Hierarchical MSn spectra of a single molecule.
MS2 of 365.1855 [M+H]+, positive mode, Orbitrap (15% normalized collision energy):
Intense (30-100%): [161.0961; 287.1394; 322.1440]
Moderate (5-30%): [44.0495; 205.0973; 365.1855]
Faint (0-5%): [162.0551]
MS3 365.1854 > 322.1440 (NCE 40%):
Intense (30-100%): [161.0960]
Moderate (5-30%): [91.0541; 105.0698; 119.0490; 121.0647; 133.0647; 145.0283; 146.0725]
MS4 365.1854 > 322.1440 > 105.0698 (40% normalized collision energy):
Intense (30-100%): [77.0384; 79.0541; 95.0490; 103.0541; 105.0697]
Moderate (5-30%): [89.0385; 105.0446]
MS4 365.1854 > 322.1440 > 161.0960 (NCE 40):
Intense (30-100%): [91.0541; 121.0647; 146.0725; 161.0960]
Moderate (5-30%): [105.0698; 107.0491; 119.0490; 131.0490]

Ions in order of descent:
C22H25N2O3+ -(C2H5N)-> C20H20NO3+ -(C12H11NO3)-> C8H9+
C22H25N2O3+ -(C2H5N)-> C20H20NO3+ -(C9H7NO2)-> C11H13O+
Formula	C22H24N2O3
Smiles	COc1ccccc1C1(CNC(=O)C2CN(C)C(=O)c3ccccc32)CC1
